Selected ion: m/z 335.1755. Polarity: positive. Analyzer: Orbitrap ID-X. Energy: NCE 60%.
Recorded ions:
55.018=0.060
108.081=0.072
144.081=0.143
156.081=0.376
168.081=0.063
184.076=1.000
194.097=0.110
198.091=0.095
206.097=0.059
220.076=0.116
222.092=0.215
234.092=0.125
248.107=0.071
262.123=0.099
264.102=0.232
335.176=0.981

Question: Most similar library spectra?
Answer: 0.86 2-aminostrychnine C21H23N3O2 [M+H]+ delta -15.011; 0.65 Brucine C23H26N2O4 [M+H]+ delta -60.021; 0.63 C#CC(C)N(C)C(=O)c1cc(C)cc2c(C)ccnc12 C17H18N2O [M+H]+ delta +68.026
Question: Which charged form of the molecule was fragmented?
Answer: [M+H]+
Question: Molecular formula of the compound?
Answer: C21H22N2O2
Question: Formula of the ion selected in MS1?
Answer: C21H23N2O2+
Question: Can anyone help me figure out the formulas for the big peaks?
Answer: 264.102 C17H14NO2+; 262.123 C18H16NO+; 222.092 C15H12NO+
Question: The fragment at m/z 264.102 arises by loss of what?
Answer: C4H9N
Question: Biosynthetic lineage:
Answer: Alkaloids / Tryptophan alkaloids
Question: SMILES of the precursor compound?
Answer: O=C1CC2OCC=C3CN4CCC56c7ccccc7N1C5C2C3CC46
Question: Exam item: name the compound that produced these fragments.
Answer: strychnine
